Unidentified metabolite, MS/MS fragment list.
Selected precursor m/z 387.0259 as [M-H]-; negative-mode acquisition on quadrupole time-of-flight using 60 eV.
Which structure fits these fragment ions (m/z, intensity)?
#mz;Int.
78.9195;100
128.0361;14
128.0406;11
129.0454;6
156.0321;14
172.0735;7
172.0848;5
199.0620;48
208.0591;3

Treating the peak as [M-H]- leaves a neutral of 387.0259 + 1.0073 = 388.0332 Da.
Elemental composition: C17H14BrFN4O, -0.8 ppm, RDBE 12.
My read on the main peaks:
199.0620 C10H7N4O-, loss of C7H6BrF
129.0454 C8H5N2-, loss of C9H8BrFN2O
128.0361 C8H4N2-, loss of C9H9BrFN2O
78.9195 Br-, loss of C17H13FN4O; bromide
Fragmentation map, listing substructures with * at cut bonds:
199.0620 *C(=O)Nc1ccc(-c2nc(C)n[nH]2)cc1
Hence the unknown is Cc1n[nH]c(-c2ccc(NC(=O)Cc3cc(F)ccc3Br)cc2)n1, corresponding to C17H14BrFN4O.
